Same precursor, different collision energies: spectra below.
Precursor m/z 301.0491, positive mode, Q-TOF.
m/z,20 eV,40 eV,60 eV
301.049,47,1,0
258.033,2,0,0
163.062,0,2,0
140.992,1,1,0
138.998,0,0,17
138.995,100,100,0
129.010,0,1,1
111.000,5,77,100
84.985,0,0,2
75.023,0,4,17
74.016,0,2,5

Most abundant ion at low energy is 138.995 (C7H4ClO+); at high energy it is 111.000 (C6H4Cl+).
- Precursor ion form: [M+H]+
- Major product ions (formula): 138.995 C7H4ClO+, 111.000 C6H4Cl+, 75.023 C6H3+
- Which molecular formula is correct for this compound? C14H9ClN4O2
- Structure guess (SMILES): O=C(Oc1ccc(-n2cnnn2)cc1)c1cccc(Cl)c1
- Name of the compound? 4-(1H-1,2,3,4-tetrazol-1-yl)phenyl 3-chlorobenzoate
